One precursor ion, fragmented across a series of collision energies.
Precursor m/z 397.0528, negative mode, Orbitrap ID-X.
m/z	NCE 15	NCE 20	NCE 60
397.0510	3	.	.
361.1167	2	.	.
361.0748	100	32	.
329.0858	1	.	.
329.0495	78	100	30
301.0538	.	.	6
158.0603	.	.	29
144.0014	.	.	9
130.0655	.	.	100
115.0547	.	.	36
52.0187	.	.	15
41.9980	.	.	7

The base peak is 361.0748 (C18H15ClFN2O3-) when the collision energy is low and 130.0655 (C9H8N-) when it is high.
Question: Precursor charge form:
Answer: [M+Cl]-
Question: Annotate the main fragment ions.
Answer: 361.0748 C18H15ClFN2O3-; 329.0495 C17H11ClFN2O2-; 158.0603 C10H8NO-; 130.0655 C9H8N-; 115.0547 C9H7-; 52.0187 C3H2N-
Question: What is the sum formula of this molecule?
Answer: C18H16ClFN2O3
Question: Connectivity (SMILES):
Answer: C1CN(C(=O)OC)C(C(=O)Nc2ccc(F)c(Cl)c2)c2ccccc21
